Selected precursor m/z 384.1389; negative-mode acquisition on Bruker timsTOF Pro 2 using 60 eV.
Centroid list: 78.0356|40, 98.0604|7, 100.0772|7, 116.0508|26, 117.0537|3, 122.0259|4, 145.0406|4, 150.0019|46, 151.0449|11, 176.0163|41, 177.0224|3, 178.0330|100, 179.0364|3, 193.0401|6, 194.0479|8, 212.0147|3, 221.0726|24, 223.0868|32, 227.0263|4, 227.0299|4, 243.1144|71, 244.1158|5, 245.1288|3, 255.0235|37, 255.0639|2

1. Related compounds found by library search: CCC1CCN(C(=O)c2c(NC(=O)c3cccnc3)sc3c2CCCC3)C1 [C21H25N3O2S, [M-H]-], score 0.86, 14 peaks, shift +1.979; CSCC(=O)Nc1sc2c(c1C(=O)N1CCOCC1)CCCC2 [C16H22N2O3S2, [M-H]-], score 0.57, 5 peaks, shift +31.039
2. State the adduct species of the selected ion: [M-H]-
3. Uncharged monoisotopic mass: 385.1460
4. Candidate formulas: C20H23N3O3S (+0.4 ppm), C15H26F3N3OS2 (-2.0 ppm), C23H19F4N (+2.1 ppm), C13H17F6N7 (+3.2 ppm), C12H28ClN7OS2 (-6.1 ppm); 101 CHNOPSFCl formulas within 10 ppm
5. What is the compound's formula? C20H23N3O3S
6. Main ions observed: 255.0235 C13H7N2O2S-, 178.0330 C9H8NOS-, 176.0163 C9H6NOS-, 98.0604 C5H8NO-, 78.0356 C5H4N-
7. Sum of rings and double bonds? 11
8. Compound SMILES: O=C(Nc1sc2c(c1C(=O)N1CCC(CO)C1)CCCC2)c1cccnc1
